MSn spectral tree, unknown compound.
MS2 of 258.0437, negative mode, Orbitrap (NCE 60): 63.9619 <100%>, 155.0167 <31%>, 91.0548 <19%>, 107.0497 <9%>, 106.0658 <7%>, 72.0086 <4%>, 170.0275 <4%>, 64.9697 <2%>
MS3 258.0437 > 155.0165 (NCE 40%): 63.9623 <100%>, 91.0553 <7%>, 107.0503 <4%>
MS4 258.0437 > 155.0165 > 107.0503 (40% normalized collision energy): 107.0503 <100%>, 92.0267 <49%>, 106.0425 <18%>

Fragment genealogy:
C10H12NO5S- -(C3H5NO3)-> C7H7O2S- -(OS)-> C7H7O-
ADDUCT: [M-H]-
FORMULA: C10H13NO5S
SMILES: OCC(NS(=O)(=O)c1cccc(C)c1)C(=O)O
